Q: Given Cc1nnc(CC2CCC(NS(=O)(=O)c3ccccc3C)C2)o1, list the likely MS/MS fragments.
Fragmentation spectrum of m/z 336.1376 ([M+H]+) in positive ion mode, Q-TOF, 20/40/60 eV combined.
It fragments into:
<pre>
mz 336.1379 abund 48
mz 179.1056 abund 3
mz 165.1026 abund 100
mz 99.0556 abund 20
mz 91.0548 abund 12
mz 81.0702 abund 2
</pre>
CCS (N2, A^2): 173.2
